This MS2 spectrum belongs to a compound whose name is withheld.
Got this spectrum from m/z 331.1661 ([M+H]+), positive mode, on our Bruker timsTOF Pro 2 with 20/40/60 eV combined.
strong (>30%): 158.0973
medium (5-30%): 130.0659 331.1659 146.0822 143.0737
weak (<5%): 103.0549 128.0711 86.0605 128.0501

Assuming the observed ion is [M+H]+, M is 331.1661 - 1.0073 = 330.1588 Da.
Filtering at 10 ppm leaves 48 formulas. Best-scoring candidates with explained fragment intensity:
C11H22N8O2S +0.5 ppm, 94%
C19H18N6 -1.4 ppm, 93%
C18H22N2O4 +2.6 ppm, 100%
C12H23N6O3P +5.7 ppm, 99%
C11H19FN8O3 +7.3 ppm, 99%
Most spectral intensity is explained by C18H22N2O4; it sits at +2.6 ppm with RDBE 9.
MS2 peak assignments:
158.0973 C11H12N+, loss of C7H11NO4
146.0822 C6H12NO3+, loss of C12H11NO
143.0737 C10H9N+, loss of C8H14NO4
130.0659 C9H8N+, loss of C9H15NO4; indolylmethyl (quinolinium)
Here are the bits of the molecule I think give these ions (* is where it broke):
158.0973 *Cc1cn(CC)c2ccccc12
146.0822 *N1CCOC(CC(=O)O)C1
143.0737 *c1cn(CC)c2ccccc12
Pretty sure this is 2-{4-[2-(1-ethyl-1H-indol-3-yl)acetyl]morpholin-2-yl}acetic acid, C18H22N2O4, SMILES c1ccc2c(c1)c(CC(=O)N1CCOC(CC(=O)O)C1)cn2CC.
